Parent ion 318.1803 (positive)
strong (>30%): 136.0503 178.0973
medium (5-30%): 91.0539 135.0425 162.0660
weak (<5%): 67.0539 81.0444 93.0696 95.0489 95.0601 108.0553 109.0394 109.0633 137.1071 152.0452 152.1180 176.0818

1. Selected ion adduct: [M+H]+
2. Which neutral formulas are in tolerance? C13H27F3NO2P (-0.4 ppm), C12H23F4N3O2 (+1.2 ppm), C10H20FN9O2 (+2.0 ppm), C17H23N3O3 (-2.9 ppm), C15H22F3N3O (+4.8 ppm); 12 CHNOPSFCl formulas within 5 ppm
3. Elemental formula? C17H23N3O3
4. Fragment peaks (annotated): 178.0973 C9H12N3O+; 162.0660 C8H8N3O+; 136.0503 C6H6N3O+; 135.0425 C6H5N3O+; 91.0539 C7H7+
5. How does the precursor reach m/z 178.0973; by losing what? C8H12O2
6. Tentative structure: CC(C)Cc1ncc(NC(=O)C2(C(=O)O)CC3(CCC3)C2)cn1
7. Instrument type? Orbitrap ID-X
8. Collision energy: NCE 60
